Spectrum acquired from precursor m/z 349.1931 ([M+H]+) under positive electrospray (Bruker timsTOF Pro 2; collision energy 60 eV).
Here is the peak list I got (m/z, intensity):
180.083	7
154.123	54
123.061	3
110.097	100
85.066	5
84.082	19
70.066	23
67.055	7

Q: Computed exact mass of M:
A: 348.1849
Q: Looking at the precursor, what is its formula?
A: C19H26FN2O3+
Q: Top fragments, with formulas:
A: 154.123 C9H16NO+, 110.097 C7H12N+, 84.082 C5H10N+, 70.066 C4H8N+, 67.055 C5H7+
Q: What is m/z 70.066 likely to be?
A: C4H8N+
Q: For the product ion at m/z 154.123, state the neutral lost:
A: C10H10FNO2
Q: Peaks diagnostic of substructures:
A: 70.066 = pyrrolinium (proline/pyrrolidine immonium)
Q: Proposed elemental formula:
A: C19H25FN2O3
Q: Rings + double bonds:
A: 8
Q: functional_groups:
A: amide, tertiary amine, benzene ring, pyrrolidine, aryl fluoride
Q: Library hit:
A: 6-fluoro-4-[1-(oxan-4-yl)pyrrolidine-2-carbonyl]-2,3,4,5-tetrahydro-1,4-benzoxazepine
Q: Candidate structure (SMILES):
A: O=C(C1CCCN1C1CCOCC1)N1CCOc2cccc(F)c2C1
